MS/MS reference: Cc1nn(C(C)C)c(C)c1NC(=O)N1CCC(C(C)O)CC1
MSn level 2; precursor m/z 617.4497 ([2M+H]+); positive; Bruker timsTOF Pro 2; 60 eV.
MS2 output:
strong (>30%): 180.1136 [C9H14N3O+]
medium (5-30%): 112.1120 [C7H14N+] 130.1233 [C7H16NO+] 138.0669 [C6H8N3O+] 309.2291 [C16H29N4O2+]
Ion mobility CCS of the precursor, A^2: 258.0
